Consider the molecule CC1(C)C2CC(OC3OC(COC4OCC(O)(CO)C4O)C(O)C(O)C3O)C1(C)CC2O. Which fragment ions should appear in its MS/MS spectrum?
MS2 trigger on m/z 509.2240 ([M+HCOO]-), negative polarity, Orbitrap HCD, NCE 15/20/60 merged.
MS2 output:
**abundant [>30%]** 59.0135 [C2H3O2-]; 71.0135 [C3H3O2-]; 73.0292 [C3H5O2-]; 85.0292 [C4H5O2-]; 101.0241 [C4H5O3-]; 463.2161 [C21H35O11-]
**less abundant [5-30%]** 55.0186 [C3H3O-]; 83.0135 [C4H3O2-]; 89.0241 [C3H5O3-]; 99.0085 [C4H3O3-]; 113.0242 [C5H5O3-]; 161.0452 [C6H9O5-]; 509.2216
**low abundance [<5%]** 44.9978 [CHO2-]; 57.0342 [C3H5O-]; 95.0136 [C5H3O2-]; 97.0292 [C5H5O2-]; 125.0240 [C6H5O3-]; 159.0296 [C6H7O5-]; 331.1738 [C16H27O7-]
